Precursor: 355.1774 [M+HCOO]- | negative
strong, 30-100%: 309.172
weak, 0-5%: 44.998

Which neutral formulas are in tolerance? C18H22N4O (-0.5 ppm), C10H26N6O3S (+1.6 ppm), C15H23FN4O2 (-4.2 ppm), C11H19FN10 (+4.4 ppm); 12 CHNOPSFCl formulas within 5 ppm. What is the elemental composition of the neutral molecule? C18H22N4O. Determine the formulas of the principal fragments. 309.172 C18H21N4O-. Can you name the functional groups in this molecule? amide, aniline nitrogen, benzene ring, pyrimidine. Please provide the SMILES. CC(C)(C)c1cc(Nc2ccc(C(N)=O)cc2)nc(C2CC2)n1. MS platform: Orbitrap ID-X. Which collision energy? 20% (normalized).
